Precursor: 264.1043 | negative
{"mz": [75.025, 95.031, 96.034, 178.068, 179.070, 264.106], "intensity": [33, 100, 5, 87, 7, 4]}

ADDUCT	[M-H]-
FORMULA	C14H16FNO3
FRAGMENTS	178.068 C10H9FNO-, 95.031 C6H4F-
RDBE	7
SMILES	CC(CN(C(=O)c1ccccc1F)C1CC1)C(=O)O
INSTRUMENT	Bruker timsTOF Pro 2
COLLISION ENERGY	20/40/60 eV combined
CCS	160.4
